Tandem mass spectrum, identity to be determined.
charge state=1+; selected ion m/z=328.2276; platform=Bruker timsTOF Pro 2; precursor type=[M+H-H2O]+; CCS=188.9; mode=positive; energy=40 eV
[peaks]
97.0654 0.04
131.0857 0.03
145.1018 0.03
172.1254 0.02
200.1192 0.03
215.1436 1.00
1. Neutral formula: C21H31NO3
2. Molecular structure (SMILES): CC1(C)CCC(C)(C)c2cc(C(=O)NCC3(O)CCOCC3)ccc21
